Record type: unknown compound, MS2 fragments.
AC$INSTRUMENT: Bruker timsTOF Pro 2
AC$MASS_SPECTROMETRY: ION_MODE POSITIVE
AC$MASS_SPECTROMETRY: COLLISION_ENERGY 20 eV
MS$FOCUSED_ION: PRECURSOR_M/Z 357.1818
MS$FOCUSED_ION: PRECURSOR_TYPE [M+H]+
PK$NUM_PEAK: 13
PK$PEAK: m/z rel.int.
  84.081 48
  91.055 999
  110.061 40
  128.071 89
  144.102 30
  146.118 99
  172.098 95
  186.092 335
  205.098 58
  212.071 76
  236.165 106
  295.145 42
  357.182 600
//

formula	C20H24N2O4
smiles	O=C(c1ccc(OCc2ccccc2)nc1)N1CCCC(OCCO)C1
